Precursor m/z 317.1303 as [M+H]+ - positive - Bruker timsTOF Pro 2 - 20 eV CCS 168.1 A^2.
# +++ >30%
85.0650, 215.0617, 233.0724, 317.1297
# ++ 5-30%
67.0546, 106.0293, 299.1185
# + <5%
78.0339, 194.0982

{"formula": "C17H17FN2O3", "smiles": "O=C(Nc1cc(F)ccc1OCC1CCCO1)c1ccccn1"}
